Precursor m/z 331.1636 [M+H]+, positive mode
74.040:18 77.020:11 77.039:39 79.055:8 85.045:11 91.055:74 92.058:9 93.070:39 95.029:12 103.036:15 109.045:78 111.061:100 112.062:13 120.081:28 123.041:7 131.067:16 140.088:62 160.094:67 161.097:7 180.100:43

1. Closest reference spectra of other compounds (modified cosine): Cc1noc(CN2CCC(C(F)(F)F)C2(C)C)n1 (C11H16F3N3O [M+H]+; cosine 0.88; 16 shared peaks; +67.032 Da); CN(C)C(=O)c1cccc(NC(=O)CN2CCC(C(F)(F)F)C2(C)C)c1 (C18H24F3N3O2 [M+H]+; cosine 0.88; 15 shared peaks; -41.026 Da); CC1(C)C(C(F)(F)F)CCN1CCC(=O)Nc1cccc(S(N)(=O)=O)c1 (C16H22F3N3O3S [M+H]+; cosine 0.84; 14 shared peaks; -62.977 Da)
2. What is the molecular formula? C16H21F3N2O2
3. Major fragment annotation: 160.094 C8H12F2N+; 111.061 C7H8F+; 91.055 C7H7+
4. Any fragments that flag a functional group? 77.039 = phenyl
5. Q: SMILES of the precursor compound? c1(NC(=O)CN2CCC(C(F)(F)F)C2(C)C)cccc(OC)c1
6. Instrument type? Bruker timsTOF Pro 2
7. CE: 60 eV
8. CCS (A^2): 173.9
